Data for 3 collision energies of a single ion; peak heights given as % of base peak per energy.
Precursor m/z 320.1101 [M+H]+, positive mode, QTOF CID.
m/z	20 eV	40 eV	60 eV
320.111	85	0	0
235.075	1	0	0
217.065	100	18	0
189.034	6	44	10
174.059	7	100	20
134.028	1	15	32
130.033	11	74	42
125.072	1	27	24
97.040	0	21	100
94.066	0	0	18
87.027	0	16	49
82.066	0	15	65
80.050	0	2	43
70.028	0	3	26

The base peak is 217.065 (C8H13N2O3S+) when the collision energy is low and 97.040 (C4H5N2O+) when it is high.
Give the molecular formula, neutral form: C12H21N3O3S2
Canonical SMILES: C1CN(C(=O)N2CCC(N3CCCS3(=O)=O)C2)CCS1
